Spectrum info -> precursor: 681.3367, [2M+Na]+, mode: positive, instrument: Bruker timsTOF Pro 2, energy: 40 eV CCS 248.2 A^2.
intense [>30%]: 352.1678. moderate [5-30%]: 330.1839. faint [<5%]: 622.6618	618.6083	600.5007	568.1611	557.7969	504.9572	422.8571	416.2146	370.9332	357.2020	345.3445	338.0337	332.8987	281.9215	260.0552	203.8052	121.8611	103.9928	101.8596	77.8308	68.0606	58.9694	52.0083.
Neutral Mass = 329.1739
Formula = C18H23N3O3
Groups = amide; pyrrolidine; furan
Smiles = Cc1ccoc1C(=O)N1CC2CCCC2(c2nc(C(C)C)no2)C1
